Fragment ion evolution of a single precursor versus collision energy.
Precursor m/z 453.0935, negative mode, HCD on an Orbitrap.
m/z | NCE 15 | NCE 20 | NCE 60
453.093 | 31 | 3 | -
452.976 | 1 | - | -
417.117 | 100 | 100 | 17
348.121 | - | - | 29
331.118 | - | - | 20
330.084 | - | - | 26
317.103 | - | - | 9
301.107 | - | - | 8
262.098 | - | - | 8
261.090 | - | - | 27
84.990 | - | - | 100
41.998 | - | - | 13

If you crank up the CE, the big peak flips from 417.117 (C20H16F3N4O3-) to 84.990 (CF3O-).
1. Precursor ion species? [M+Cl]-
2. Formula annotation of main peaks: 417.117 C20H16F3N4O3-; 331.118 C17H14F3N4-; 84.990 CF3O-; 41.998 CNO-
3. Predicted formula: C20H17F3N4O3
4. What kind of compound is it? Organoheterocyclic compounds > Diazines > Pyrimidines and pyrimidine derivatives
5. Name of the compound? GNF-5
6. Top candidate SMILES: c1cc(Nc2cc(-c3cccc(C(=O)NCCO)c3)ncn2)ccc1OC(F)(F)F
